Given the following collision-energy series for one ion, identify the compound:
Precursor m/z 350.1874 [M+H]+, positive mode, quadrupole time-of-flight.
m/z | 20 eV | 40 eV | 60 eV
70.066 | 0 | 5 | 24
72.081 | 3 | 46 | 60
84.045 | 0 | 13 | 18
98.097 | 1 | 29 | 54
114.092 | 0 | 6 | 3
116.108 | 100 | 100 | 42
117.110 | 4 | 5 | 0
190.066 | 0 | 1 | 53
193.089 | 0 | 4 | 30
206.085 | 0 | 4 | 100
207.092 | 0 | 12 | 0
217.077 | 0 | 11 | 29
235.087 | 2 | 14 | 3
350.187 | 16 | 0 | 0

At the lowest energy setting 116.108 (C6H14NO+) is the base peak; at the highest, 206.085 (C14H10N2+) is.
Formula	C21H23N3O2
Name	2-methyl-N-(2-phenyl-1H-indol-3-yl)-1,4-oxazepane-4-carboxamide
Smiles	CC1CN(C(=O)Nc2c(-c3ccccc3)[nH]c3ccccc23)CCCO1
